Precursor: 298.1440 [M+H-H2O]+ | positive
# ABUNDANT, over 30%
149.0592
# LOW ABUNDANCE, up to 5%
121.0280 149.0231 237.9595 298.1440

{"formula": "C18H21NO4", "fragments": "149.0592 C9H9O2+; 121.0280 C7H5O2+", "smiles": "N(CC(O)(c1ccco1)C1CC1)C(=O)c1ccc(OCC)cc1", "instrument": "Orbitrap ID-X", "collision_energy": "20% (normalized)"}
